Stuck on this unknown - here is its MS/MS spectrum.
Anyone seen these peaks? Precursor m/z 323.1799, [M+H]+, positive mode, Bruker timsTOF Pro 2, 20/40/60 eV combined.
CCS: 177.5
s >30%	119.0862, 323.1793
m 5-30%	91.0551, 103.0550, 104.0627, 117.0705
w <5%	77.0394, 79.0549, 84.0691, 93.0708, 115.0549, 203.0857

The [M+H]+ assignment implies a neutral mass of 323.1799 - 1.0073 = 322.1726 Da.
formula_candidates=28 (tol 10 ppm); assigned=C17H26N2O2S; error=+3.5 ppm; rdbe=6
Which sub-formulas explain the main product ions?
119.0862 C9H11+, loss of C8H16N2O2S
117.0705 C9H9+, loss of C8H18N2O2S
104.0627 C8H8+, loss of C9H19N2O2S
103.0550 C8H7+, loss of C9H20N2O2S
91.0551 C7H7+, loss of C10H20N2O2S; benzyl/tropylium
Give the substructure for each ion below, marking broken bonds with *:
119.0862 *Cc1ccccc1CC
117.0705 *Cc1ccccc1CC
104.0627 *c1ccccc1CC
103.0550 *c1ccccc1CC
The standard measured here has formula C17H26N2O2S and structure CCc1ccccc1CN1CCN(C2CCS(=O)(=O)C2)CC1.
